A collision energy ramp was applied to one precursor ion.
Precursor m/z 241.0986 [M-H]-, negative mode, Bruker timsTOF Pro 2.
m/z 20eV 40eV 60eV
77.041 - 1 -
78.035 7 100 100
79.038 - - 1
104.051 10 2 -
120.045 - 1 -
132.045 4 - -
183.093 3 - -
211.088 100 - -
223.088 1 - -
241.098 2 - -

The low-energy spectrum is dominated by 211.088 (C13H11N2O-), the high-energy spectrum by 78.035 (C5H4N-).
Formula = C14H14N2O2
Smiles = O=C(NC(CO)c1ccccc1)c1ccncc1
